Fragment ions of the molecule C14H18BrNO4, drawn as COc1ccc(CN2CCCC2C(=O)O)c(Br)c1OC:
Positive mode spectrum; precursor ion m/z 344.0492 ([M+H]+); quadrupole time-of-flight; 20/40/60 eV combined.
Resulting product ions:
(105.0342;42)
(107.0498;89)
(135.0449;91)
(168.9651;23)
(184.9604;57)
(185.9677;28)
(228.9869;999)
